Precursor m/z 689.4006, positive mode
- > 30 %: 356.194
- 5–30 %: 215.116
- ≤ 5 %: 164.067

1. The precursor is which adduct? [2M+Na]+
2. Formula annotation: C18H27N3O3
3. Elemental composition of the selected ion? C36H54N6NaO6+
4. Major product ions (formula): 356.194 C18H27N3NaO3+, 215.116 C11H16N2NaO+
5. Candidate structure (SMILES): COc1ccccc1N1CCN(C(=O)NC(C)C2CCCO2)CC1
6. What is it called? 4-(2-methoxyphenyl)-N-[1-(oxolan-2-yl)ethyl]piperazine-1-carboxamide
7. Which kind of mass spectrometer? Bruker timsTOF Pro 2
8. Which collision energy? 60 eV
9. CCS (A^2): 268.4
